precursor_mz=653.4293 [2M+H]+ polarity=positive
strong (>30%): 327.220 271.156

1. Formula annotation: C19H26N4O
2. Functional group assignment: amide; benzene ring; piperidine
3. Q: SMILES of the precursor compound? N1(C(=O)c2ncn(C(C)(C)C)n2)CCCC(C)(c2ccccc2)C1
4. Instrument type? Bruker timsTOF Pro 2
5. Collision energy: 40 eV
6. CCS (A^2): 258.1
